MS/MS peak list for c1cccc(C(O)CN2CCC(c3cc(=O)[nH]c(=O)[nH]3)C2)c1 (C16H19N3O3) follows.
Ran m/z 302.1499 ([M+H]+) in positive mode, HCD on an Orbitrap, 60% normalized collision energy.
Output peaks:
# m/z	интенсивность	отнесение
68.0494	12	C4H6N+
79.0542	12	C6H7+
91.0542	10	C7H7+
94.0651	10	C6H8N+
95.0491	11	C6H7O+
103.0542	100	C8H7+
105.0698	8	C8H9+
110.0600	21	C6H8NO+
122.0600	13
130.0651	8	C9H8N+
153.0658	55	C7H9N2O2+
